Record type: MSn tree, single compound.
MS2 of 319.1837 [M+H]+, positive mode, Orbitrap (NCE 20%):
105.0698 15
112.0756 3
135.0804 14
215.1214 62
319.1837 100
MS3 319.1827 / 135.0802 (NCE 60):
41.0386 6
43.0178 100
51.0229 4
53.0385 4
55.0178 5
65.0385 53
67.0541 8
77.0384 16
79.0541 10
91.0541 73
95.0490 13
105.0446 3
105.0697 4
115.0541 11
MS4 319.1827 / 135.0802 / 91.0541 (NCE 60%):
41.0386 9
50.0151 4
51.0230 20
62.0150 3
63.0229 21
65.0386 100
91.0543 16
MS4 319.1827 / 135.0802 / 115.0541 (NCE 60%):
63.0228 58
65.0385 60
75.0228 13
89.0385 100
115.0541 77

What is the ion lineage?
C18H27N2OS+, minus C9H16N2S gives C9H11O+, minus C2H4O gives C7H7+
C18H27N2OS+, minus C9H16N2S gives C9H11O+, minus H4O gives C9H7+
1. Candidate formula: C18H26N2OS
2. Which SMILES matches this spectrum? C1CSCCN1C(=O)C1CCCN(C(C)c2ccccc2)C1
